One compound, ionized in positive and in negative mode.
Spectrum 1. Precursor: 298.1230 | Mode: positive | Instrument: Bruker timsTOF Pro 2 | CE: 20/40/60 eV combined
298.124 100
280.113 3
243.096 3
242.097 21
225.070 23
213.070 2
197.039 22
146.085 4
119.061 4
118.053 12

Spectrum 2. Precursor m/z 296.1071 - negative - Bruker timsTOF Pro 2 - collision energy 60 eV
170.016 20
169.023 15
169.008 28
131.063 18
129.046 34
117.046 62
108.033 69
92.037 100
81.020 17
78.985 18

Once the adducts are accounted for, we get 297.1157 from 298.1230 as [M+H]+, 297.1144 from 296.1071 as [M-H]-.
formula	C13H19N3O3S
fragments	from the [M+H]+ precursor, 242.097 C10H16N3O2S+, 225.070 C10H13N2O2S+, 197.039 C8H9N2O2S+, 146.085 C9H10N2+, 118.053 C7H6N2+
smiles	CCC(=O)N1CCC(Nc2ccc(S(C)(=O)=O)cn2)C1
